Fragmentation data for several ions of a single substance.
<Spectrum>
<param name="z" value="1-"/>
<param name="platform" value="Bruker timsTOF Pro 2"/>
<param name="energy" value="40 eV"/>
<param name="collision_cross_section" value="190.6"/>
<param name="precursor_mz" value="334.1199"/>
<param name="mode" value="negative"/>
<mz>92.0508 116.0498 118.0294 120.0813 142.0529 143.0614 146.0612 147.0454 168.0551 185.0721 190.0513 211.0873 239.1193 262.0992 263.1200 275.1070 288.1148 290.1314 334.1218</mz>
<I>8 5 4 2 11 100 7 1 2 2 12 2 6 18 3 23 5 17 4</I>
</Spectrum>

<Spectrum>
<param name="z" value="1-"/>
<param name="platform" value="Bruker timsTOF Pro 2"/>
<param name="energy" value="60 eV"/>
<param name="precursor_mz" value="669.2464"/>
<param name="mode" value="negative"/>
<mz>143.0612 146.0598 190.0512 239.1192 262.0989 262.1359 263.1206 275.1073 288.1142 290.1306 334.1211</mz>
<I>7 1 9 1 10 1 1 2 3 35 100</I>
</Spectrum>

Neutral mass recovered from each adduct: 335.1272 from 334.1199 as [M-H]-, 335.1268 from 669.2464 as [2M-H]-.
FORMULA: C19H17N3O3
FRAGMENTS: from the [2M-H]- precursor, 334.1211 C19H16N3O3-; 290.1306 C18H16N3O-; 262.0989 C16H12N3O-; 190.0512 C10H8NO3-; 143.0612 C9H7N2-
NAME: 3-{4-[4-(1H-imidazol-1-yl)benzamido]phenyl}propanoic acid
SMILES: O=C(O)CCc1ccc(NC(=O)c2ccc(-n3ccnc3)cc2)cc1
